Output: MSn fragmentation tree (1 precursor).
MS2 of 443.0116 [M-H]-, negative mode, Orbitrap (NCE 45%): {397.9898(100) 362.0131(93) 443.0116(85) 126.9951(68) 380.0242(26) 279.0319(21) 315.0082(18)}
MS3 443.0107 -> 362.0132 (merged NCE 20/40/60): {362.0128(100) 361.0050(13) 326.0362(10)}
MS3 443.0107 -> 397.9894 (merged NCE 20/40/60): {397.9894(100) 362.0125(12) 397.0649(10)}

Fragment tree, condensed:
C22H14Cl3N2O2- -(CH4ClNO)-> C21H10Cl2NO-
C22H14Cl3N2O2- -(CH3NO)-> C21H11Cl3NO-
Empirical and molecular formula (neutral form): C22H15Cl3N2O2. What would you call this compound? ZT-1a. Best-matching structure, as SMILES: Cc1cc(C(C#N)c2ccc(Cl)cc2)c(Cl)cc1NC(=O)c1cc(Cl)ccc1O.
